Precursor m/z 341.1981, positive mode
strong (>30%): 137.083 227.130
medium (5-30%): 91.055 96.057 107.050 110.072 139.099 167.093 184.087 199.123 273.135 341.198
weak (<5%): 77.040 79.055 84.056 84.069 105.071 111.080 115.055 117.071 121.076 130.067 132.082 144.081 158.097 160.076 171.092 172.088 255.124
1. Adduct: [M+H]+
2. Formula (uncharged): C19H24N4O2
3. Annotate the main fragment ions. 273.135 C14H17N4O2+; 227.130 C13H15N4+; 139.099 C6H11N4+; 137.083 C6H9N4+; 110.072 C5H8N3+; 107.050 C7H7O+; 96.057 C4H6N3+; 91.055 C7H7+
4. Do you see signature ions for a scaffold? 91.055 = benzyl/tropylium
5. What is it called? 2-(cyclopentyloxy)-1-{3-methyl-5H,6H,7H,8H-[1,2,4]triazolo[4,3-a]pyrazin-7-yl}-2-phenylethan-1-one
6. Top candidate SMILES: C(=O)(C(OC1CCCC1)c1ccccc1)N1CCn2c(C)nnc2C1
7. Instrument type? Bruker timsTOF Pro 2
8. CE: 40 eV
9. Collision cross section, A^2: 180.3
